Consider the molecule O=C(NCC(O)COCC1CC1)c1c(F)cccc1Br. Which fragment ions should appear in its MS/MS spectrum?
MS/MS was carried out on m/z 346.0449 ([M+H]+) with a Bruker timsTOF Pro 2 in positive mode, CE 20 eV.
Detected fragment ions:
* 273.988  100
* 291.998  44
* 200.935  43
* 217.962  11
* 346.045  9
* 330.031  7
* 328.034  4
* 229.962  3
